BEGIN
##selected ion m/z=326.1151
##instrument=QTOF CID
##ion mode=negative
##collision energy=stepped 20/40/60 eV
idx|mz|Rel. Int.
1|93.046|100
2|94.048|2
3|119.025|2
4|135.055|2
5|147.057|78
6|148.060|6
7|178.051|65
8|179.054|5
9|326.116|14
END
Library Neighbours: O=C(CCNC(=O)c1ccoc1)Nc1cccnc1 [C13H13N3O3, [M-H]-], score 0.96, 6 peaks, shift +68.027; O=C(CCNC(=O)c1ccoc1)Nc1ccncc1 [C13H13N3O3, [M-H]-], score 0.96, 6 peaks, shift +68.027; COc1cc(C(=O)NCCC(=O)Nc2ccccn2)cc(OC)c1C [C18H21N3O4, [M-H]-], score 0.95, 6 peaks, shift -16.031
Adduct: [M-H]-
Neutral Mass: 327.1219
Formula: C17H17N3O4
Rdbe: 11
Smiles: COC(=O)c1cccc(C(=O)NCCC(=O)Nc2ccccn2)c1
